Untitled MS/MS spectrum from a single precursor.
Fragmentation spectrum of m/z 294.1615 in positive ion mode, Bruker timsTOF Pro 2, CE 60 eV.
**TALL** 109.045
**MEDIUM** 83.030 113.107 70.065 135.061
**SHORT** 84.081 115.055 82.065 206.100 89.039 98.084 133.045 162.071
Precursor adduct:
[M+H]+
Neutral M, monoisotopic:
293.1540
Which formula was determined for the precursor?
C15H21FN3O2+
Base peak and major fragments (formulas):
113.107 C6H13N2+; 109.045 C7H6F+; 70.065 C4H8N+
Formula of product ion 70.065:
C4H8N+
Precursor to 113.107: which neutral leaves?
C9H8FNO2
Which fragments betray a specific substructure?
109.045 = fluorobenzyl
MolecularFormula:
C15H20FN3O2
Double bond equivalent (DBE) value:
7
Moieties:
amide; tertiary amine; benzene ring; aryl fluoride
Compound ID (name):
2-{4-[2-(4-fluorophenyl)acetyl]-1,4-diazepan-1-yl}acetamide
Inferred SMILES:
NC(=O)CN1CCCN(C(=O)Cc2ccc(F)cc2)CC1
